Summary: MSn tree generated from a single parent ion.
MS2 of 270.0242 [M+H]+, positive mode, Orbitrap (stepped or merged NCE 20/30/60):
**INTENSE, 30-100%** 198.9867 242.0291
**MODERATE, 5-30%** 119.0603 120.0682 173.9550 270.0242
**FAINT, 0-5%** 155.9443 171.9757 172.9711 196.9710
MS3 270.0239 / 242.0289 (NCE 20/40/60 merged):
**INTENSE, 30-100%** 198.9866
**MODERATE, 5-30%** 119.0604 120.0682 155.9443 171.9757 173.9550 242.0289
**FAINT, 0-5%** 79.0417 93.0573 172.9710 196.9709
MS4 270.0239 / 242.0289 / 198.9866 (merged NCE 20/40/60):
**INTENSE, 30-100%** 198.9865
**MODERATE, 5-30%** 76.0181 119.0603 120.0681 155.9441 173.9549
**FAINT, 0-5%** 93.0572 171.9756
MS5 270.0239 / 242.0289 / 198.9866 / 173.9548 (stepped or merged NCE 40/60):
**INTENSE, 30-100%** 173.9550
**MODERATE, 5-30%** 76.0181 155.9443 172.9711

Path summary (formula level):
C10H13BrN3O+, minus CO gives C9H13BrN3+, minus C2H5N gives C7H8BrN2+
Q: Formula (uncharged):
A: C10H12BrN3O
Q: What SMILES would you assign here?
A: CC1C(=O)NCCN1c1ccc(Br)cn1
